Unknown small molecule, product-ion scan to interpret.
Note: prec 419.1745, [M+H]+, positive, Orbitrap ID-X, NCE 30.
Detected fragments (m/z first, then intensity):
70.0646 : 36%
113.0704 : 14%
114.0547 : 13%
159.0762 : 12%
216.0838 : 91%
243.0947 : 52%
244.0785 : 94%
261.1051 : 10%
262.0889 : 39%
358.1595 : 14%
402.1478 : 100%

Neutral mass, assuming [M+H]+: 419.1745 - 1.0073 = 418.1672 Da.
formula_candidates=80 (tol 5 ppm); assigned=C20H26N4O4S; error=-0.6 ppm; rdbe=10
Explained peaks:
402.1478 C20H24N3O4S+, loss of ammonia (H3N)
358.1595 C19H24N3O2S+, loss of CH3NO2
244.0785 C14H14NOS+, loss of C6H13N3O3
243.0947 C14H15N2S+, loss of C6H12N2O4
216.0838 C13H14NS+, loss of C7H13N3O4
113.0704 C5H9N2O+, loss of C15H18N2O3S
70.0646 C4H8N+, loss of C16H19N3O4S
Fragment-to-structure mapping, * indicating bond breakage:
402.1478 *C(=O)NCCCC(NC(=O)Cc1csc(-c2ccc(C(C)C)cc2)n1)C(=O)O
244.0785 *C(=O)Cc1csc(-c2ccc(C(C)C)cc2)n1
216.0838 *Cc1csc(-c2ccc(C(C)C)cc2)n1
113.0704 *C(*)CCCNC(N)=O
We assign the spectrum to (2R)-5-(carbamoylamino)-2-(2-{2-[4-(propan-2-yl)phenyl]-1,3-thiazol-4-yl}acetamido)pentanoic acid, formula C20H26N4O4S, SMILES CC(C)c1ccc(-c2nc(CC(=O)NC(CCCNC(N)=O)C(=O)O)cs2)cc1.
Likely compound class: Carboxylic acids and derivatives / Amino acids, peptides, and analogues
